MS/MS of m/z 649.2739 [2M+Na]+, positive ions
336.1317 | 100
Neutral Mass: 313.1426
Formula: C17H19N3O3
Fragments: 336.1317 C17H19N3NaO3+
Instrument: Bruker timsTOF Pro 2
Collision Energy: 20 eV
Ccs: 250.3
